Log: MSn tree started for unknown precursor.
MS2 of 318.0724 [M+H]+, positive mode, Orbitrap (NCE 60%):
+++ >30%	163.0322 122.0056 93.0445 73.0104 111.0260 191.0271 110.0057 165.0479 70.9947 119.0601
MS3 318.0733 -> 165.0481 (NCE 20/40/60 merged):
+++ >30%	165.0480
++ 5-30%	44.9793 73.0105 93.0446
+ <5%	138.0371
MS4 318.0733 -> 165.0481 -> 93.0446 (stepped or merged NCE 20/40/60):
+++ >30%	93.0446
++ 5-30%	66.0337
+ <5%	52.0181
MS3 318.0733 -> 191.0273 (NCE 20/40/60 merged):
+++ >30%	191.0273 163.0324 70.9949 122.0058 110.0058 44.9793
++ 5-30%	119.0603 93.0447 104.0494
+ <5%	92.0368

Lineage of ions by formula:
C15H16N3OS2+ -(C7H7NOS)-> C8H9N2S+
C15H16N3OS2+ -(C6H9NS)-> C9H7N2OS+
{"formula": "C15H15N3OS2", "smiles": "Cc1nc(-n2cccc2)sc1C(=O)NCCc1ccsc1"}
